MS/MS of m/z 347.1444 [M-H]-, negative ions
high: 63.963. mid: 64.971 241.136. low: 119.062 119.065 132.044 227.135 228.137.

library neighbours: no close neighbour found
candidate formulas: C18H24N2O3S (+2.6 ppm), C11H27ClFN4O3P (+6.7 ppm), C13H22F2N6OS (-7.8 ppm); 66 CHNOPSFCl formulas within 10 ppm
formula: C18H24N2O3S
fragments: 64.971 HO2S-; 63.963 O2S-
smiles: C=CCNS(=O)(=O)Cc1ccc(NC(=O)C2CC3CCC2C3)cc1
instrument: Bruker timsTOF Pro 2
collision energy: 60 eV
ccs: 187.8
